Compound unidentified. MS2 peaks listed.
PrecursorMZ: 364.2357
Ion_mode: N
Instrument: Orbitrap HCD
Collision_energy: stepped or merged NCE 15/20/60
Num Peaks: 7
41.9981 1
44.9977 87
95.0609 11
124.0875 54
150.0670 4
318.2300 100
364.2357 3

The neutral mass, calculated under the [M+HCOO]- assumption, is 364.2357 - 44.9982 = 319.2375 Da.
5 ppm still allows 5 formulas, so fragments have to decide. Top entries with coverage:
C17H29N5O +0.9 ppm, 100%
C17H37NS2 +2.4 ppm, 73%
C14H30FN5O2 -2.7 ppm, 98%
C15H34N3O2P -4.3 ppm, 59%
Of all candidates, C17H29N5O explains the product ions best (+0.9 ppm, RDBE 6).
Main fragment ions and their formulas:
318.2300 C17H28N5O-, loss of formic acid from the adduct (CH2O2)
150.0670 C7H8N3O-, loss of C11H22N2O2
124.0875 C6H10N3-, loss of C12H20N2O3
95.0609 C5H7N2-, loss of C13H23N3O3
Portions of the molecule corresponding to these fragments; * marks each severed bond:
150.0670 *C(=O)NCc1cc(CC)n[nH]1
124.0875 *NCc1cc(CC)n[nH]1
95.0609 *c1cc(CC)n[nH]1
With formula C17H29N5O, the structure that explains the spectrum is C1CC(NC(=O)NCc2cc(CC)n[nH]2)CCN1C1CCCC1.
